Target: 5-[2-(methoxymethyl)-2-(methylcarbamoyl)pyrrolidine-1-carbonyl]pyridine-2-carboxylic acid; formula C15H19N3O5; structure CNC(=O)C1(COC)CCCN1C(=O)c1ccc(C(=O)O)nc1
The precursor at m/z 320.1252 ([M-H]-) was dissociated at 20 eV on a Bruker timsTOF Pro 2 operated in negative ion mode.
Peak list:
78.0354 12
122.0252 100
219.1146 4
245.0929 4
246.1013 7
249.1248 7
276.1357 12
320.1252 10
CCS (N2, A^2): 186.6
